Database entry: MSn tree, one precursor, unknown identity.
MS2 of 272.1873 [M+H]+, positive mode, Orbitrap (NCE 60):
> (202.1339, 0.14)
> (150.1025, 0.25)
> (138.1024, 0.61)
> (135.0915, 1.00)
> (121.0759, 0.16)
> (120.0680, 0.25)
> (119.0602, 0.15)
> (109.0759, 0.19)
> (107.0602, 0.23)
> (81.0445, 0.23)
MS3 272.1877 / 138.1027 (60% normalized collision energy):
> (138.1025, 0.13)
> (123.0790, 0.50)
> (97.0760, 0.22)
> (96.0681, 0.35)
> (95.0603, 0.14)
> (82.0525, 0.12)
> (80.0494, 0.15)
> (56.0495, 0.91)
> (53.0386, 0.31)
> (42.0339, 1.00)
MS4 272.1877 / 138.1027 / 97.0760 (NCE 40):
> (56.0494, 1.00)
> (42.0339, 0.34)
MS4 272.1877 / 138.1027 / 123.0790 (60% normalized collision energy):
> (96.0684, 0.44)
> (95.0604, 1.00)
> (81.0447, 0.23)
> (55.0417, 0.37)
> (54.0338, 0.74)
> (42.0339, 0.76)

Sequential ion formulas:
C15H22N5+, minus C8H10N2 gives C7H12N3+, minus C2H3N gives C5H9N2+
C15H22N5+, minus C8H10N2 gives C7H12N3+, minus CH3 gives C6H9N3+
Formula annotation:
C15H21N5
Canonical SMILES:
CCc1cc(N2CCC(c3ncc[nH]3)CC2)nc(C)n1
